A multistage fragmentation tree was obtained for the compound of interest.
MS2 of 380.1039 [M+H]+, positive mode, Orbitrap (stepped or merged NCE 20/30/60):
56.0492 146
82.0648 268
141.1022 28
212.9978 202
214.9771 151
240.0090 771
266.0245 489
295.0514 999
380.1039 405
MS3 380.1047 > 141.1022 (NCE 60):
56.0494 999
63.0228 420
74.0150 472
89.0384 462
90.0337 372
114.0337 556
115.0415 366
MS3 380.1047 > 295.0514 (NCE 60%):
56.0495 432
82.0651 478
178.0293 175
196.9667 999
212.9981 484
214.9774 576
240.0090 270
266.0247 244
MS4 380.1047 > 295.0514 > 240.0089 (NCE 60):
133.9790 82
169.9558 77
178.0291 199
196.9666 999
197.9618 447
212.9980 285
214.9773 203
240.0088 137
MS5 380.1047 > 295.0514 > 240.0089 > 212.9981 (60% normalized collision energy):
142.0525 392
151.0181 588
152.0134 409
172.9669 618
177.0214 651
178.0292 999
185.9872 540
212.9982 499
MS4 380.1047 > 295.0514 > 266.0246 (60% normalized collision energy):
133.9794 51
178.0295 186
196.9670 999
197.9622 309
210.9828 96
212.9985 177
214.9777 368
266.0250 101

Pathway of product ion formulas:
C17H20Cl2N5O+ -(C10H7Cl2N3)-> C7H13N2O+
C17H20Cl2N5O+ -(C4H7NO)-> C13H13Cl2N4+ -(C3H5N)-> C10H8Cl2N3+ -(CHN)-> C9H7Cl2N2+
C17H20Cl2N5O+ -(C4H7NO)-> C13H13Cl2N4+ -(CH3N)-> C12H10Cl2N3+
FORMULA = C17H19Cl2N5O
SMILES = O=C(CN1CCN(c2cnc3cc(Cl)c(Cl)cc3n2)CC1)NC1CC1
